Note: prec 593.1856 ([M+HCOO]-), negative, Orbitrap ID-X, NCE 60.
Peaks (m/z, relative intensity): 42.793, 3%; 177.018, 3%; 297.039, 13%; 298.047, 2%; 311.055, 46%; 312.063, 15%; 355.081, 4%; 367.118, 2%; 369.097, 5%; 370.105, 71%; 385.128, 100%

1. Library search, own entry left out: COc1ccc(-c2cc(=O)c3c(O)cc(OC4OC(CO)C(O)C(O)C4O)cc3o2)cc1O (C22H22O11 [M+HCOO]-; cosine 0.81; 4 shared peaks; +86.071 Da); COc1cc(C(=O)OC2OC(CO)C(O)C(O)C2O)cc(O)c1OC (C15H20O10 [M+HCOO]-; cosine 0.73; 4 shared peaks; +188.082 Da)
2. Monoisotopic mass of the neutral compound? 548.1894
3. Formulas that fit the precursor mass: C27H32O12 (-3.6 ppm), C29H35ClF2N2S2 (-4.4 ppm), C21H33ClF4N4O4S (+4.9 ppm); 278 CHNOPSFCl formulas within 5 ppm
4. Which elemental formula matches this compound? C27H32O12
5. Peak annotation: 385.128 C21H21O7-; 370.105 C20H18O7-; 312.063 C17H12O6-; 311.055 C17H11O6-; 297.039 C16H9O6-
6. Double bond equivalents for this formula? 12
7. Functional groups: phenol, alcohol, methoxy, glycoside, benzene ring
8. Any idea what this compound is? Maohuoside A
9. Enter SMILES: COc1ccc(-c2oc3c(CCC(C)(C)O)c(OC4OC(CO)C(O)C(O)C4O)cc(O)c3c(=O)c2O)cc1
